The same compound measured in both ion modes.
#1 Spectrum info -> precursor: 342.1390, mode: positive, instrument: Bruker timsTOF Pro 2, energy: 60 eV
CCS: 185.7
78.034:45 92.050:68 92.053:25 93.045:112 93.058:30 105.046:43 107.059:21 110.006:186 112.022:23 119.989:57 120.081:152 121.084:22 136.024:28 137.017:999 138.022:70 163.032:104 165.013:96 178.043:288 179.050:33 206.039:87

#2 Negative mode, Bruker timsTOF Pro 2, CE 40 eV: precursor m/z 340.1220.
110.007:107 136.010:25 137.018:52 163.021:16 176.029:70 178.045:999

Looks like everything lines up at 341.1317 from 342.1390 as [M+H]+; 341.1293 from 340.1220 as [M-H]- neutral.
What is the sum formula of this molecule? C17H19N5OS
Assign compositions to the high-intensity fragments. from the [M+H]+ precursor, 206.039 C9H8N3OS+; 178.043 C8H8N3S+; 163.032 C8H7N2S+; 120.081 C8H10N+; 92.050 C6H6N+
Deduced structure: CCC(NC(=O)c1sc2nc(C)nc(N)c2c1C)c1ccccn1
